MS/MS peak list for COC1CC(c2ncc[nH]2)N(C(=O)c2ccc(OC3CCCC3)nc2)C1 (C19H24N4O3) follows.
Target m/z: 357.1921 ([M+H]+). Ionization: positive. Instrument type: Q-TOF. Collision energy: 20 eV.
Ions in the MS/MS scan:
m/z|relative abundance|ion
119.061|383|C7H7N2+
122.024|72|C6H4NO2+
168.113|98|C8H14N3O+
190.087|42|C11H12NO2+
195.076|36|C9H11N2O3+
257.104|25|C13H13N4O2+
289.130|1000|C14H17N4O3+
357.193|843|C19H25N4O3+
Collision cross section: 196.1
